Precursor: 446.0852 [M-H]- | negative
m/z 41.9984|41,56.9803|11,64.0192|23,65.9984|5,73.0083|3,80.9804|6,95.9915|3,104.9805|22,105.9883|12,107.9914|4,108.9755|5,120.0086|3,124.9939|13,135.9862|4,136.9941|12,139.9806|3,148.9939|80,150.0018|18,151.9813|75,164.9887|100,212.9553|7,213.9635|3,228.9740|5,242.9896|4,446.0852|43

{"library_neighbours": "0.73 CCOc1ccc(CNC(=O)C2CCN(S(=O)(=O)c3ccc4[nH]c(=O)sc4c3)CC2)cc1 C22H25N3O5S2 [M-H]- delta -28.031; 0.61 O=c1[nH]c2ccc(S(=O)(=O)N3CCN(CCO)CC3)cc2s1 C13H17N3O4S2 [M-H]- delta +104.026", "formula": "C20H21N3O5S2", "fragments": "212.9553 C7H3NO3S2-; 150.0018 C7H4NOS-; 148.9939 C7H3NOS-; 64.0192 C4H2N-; 41.9984 CNO-", "groups": "amide; methoxy; sulfonamide; benzene ring; piperidine; thiazole", "smiles": "COc1cccc(NC(=O)C2CCN(S(=O)(=O)c3ccc4[nH]c(=O)sc4c3)CC2)c1", "name": "N-(3-methoxyphenyl)-1-[(2-oxo-2,3-dihydro-1,3-benzothiazol-6-yl)sulfonyl]piperidine-4-carboxamide", "instrument": "Orbitrap ID-X, MSn scans merged into one pseudo-MS2", "collision_energy": "stepped or merged NCE 20/40/60"}
